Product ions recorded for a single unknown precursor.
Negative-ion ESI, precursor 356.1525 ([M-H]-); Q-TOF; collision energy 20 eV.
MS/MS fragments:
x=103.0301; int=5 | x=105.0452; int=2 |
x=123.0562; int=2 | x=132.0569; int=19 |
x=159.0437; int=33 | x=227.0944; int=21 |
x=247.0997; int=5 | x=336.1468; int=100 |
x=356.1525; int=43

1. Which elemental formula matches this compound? C18H20FN5O2
2. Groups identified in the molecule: amide, tertiary amine, nitrile, pyridine, pyrrolidine
3. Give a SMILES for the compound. Cc1noc(C)c1CN1CC(F)CC1CNC(=O)c1ccc(C#N)cn1
